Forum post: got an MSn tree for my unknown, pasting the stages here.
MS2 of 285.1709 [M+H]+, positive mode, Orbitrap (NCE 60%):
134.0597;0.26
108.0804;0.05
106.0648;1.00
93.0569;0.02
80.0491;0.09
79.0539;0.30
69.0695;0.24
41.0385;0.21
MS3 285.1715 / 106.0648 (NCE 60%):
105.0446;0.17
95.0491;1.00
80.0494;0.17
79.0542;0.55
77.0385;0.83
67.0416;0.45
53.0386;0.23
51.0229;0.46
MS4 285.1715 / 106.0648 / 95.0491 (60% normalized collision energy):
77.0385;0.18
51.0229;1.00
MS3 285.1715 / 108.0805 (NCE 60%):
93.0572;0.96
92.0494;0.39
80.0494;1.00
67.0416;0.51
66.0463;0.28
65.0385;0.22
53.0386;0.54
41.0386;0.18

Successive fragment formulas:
C16H21N4O+, minus C9H13N3O gives C7H8N+
C16H21N4O+, minus C9H11N3O gives C7H10N+
1. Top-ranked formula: C16H20N4O
2. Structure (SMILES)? CC(C1CC1)n1cc(NC(=O)c2cc[nH]c2C2CC2)cn1
